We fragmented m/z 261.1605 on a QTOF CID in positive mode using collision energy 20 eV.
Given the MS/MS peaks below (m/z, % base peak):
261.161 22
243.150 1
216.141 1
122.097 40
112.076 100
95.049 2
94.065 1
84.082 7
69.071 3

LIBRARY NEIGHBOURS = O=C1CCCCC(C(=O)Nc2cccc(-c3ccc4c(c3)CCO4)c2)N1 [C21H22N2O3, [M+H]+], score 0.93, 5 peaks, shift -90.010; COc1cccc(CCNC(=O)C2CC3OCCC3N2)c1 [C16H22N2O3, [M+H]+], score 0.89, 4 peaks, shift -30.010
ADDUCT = [M+H]+
CANDIDATE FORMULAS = C8H20N8S (+0.2 ppm), C15H20N2O2 (+2.9 ppm), C13H25O3P (-3.5 ppm); 8 CHNOPSFCl formulas within 10 ppm
FORMULA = C15H20N2O2
FRAGMENTS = 122.097 C8H12N+, 112.076 C6H10NO+, 84.082 C5H10N+, 69.071 C5H9+
SMILES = Cc1ccc(NC(=O)C2CCCCC(=O)N2)c(C)c1
